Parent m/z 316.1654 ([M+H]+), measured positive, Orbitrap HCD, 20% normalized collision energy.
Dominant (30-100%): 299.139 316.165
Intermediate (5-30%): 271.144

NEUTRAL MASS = 315.1583
FRAGMENTS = 299.139 C17H19N2O3+; 271.144 C16H19N2O2+
FORMULA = C17H21N3O3
GROUPS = amide, imide, tertiary amine, benzene ring, piperidine
SMILES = NC(=O)C1CCN(C2CC(=O)N(Cc3ccccc3)C2=O)CC1
NAME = 1-(1-benzyl-2,5-dioxopyrrolidin-3-yl)piperidine-4-carboxamide
